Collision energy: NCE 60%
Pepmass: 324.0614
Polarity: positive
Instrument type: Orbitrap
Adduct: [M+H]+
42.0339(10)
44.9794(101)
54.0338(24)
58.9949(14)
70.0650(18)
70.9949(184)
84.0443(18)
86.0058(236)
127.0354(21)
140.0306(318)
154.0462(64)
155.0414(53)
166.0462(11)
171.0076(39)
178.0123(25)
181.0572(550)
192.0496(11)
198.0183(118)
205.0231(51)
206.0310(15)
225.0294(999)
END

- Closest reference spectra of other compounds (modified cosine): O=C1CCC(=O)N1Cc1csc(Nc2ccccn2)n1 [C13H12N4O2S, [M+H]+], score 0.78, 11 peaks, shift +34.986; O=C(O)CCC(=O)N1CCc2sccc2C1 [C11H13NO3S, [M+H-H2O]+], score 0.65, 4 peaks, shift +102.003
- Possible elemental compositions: C14H11F2N3O2S (+0.4 ppm), C6H13ClF3N7OS (-0.5 ppm), C9H14F4NO5P (-1.4 ppm), C13H13ClF3NO3 (+1.6 ppm); 38 CHNOPSFCl formulas within 5 ppm
- Determine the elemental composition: C14H11F2N3O2S
- What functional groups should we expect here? imide; aniline nitrogen; benzene ring; thiazole; aryl fluoride
- Structure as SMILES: O=C1CCC(=O)N1Cc1csc(Nc2c(F)cccc2F)n1
